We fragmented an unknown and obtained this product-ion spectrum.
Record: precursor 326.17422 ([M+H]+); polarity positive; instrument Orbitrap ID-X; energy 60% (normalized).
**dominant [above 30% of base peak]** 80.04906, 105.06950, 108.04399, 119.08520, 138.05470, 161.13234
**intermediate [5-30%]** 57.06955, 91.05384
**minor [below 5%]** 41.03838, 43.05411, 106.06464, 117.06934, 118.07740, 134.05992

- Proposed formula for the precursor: C20H24NO3+
- Fragment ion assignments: 161.13234 C12H17+; 119.08520 C9H11+; 108.04399 C6H6NO+
- What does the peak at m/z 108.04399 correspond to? C6H6NO+
- Elemental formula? C20H23NO3
- What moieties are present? amide, benzene ring
- Connectivity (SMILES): CC(C)Cc1ccc(C(C)C(=O)Nc2ccc3c(c2)OCO3)cc1
